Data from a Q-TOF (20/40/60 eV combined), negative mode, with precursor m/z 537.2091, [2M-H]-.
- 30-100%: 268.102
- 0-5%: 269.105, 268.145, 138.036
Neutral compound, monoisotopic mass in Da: 269.1086. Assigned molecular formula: C13H19NO3S. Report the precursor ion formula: C26H37N2O6S2-. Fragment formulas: 268.102 C13H18NO3S-. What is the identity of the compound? 4-[2-methyl-6-(thiophen-3-yl)morpholin-4-yl]butanoic acid. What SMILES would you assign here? s1ccc(C2CN(CCCC(=O)O)CC(C)O2)c1.
